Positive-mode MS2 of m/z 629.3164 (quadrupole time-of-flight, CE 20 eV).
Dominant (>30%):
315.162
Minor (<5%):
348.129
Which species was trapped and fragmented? [2M+H]+
What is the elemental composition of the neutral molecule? C17H19FN4O
Which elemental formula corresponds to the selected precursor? C34H39F2N8O2+
In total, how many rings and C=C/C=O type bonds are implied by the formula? 10
